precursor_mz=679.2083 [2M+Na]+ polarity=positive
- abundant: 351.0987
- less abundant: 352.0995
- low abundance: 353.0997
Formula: C14H20N2O5S
Instrument: Bruker timsTOF Pro 2
Collision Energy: stepped 20/40/60 eV
Ccs: 252.3
